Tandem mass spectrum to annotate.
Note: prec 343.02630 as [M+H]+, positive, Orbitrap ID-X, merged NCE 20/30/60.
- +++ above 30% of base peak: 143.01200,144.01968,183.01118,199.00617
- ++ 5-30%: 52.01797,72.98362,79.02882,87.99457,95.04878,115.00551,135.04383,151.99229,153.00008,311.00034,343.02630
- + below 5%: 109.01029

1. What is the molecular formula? C12H11ClN4O4S
2. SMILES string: COC(=O)c1ccccc1S(=O)(=O)NNc1ccc(Cl)nn1
